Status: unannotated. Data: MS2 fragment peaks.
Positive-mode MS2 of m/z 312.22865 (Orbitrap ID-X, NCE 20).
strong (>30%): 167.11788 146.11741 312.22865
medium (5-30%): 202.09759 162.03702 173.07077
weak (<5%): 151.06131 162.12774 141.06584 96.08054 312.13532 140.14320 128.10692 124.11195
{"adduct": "[M+H]+", "formula": "C16H29N3O3", "smiles": "COCC1(O)CCN(C(=O)NC2CCN(C3CC3)CC2)CC1"}
